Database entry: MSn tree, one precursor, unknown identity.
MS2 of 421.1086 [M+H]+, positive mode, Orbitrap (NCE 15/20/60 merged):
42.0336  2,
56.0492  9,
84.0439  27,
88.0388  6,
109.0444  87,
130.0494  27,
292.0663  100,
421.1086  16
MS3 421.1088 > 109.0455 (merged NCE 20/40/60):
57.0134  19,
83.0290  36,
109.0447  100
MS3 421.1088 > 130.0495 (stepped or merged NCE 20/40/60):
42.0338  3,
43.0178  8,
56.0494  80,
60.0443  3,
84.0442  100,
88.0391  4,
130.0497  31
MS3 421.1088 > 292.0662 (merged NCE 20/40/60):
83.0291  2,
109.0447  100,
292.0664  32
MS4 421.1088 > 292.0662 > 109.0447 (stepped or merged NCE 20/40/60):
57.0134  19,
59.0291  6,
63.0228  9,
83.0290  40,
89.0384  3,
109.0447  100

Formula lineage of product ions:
C17H18FN6O4S+ -(C10H12N6O4S)-> C7H6F+
C17H18FN6O4S+ -(C12H10FN5OS)-> C5H8NO3+
C17H18FN6O4S+ -(C5H7NO3)-> C12H11FN5OS+ -(C5H5N5OS)-> C7H6F+
Formula: C17H17FN6O4S
Smiles: CC(=O)NC(CSc1nc2c(=O)[nH]c(N)nc2n1Cc1ccc(F)cc1)C(=O)O
